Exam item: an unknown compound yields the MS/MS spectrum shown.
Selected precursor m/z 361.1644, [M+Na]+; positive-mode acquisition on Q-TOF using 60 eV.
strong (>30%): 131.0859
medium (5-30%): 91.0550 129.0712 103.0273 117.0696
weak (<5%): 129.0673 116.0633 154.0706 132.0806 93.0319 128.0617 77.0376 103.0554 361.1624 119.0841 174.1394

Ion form [M+Na]+; neutral M computed as 361.1644 - 22.9892 = 338.1752.
Of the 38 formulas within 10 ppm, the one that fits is C19H22N4O2 (+2.7 ppm, RDBE 11).
Top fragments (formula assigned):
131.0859 C10H11+, loss of C9H11N4NaO2
129.0712 C10H9+, loss of C9H13N4NaO2
117.0696 C9H9+, loss of C10H13N4NaO2
103.0273 C4H4N2Na+, loss of C15H18N2O2
91.0550 C7H7+, loss of C12H15N4NaO2; benzyl/tropylium
The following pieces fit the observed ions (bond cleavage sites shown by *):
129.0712 *c1ccc2c(c1)C(*)CCC2
117.0696 *c1ccc(C(C)C)cc1*
103.0273 *c1nccnc1*
Candidate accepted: CC(C)c1ccc2c(c1)C(NC(=O)c1nccnc1C(N)=O)CCC2, C19H22N4O2.
